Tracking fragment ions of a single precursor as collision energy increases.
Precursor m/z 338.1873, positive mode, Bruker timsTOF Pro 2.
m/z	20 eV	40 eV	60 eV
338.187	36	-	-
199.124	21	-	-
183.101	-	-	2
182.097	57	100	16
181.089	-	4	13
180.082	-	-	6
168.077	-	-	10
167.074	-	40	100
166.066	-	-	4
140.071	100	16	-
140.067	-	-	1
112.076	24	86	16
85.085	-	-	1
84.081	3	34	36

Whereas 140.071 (C7H10NO2+) is the most intense fragment under gentle conditions, 167.074 (C12H9N+) prevails under harsh ones.
Q: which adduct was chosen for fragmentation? [M+H]+. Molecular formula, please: C20H23N3O2. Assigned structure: Cc1cccc(C(NC(=O)CN2CCCCC2=O)c2ccccn2)c1. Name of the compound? N-[(3-methylphenyl)(pyridin-2-yl)methyl]-2-(2-oxopiperidin-1-yl)acetamide.
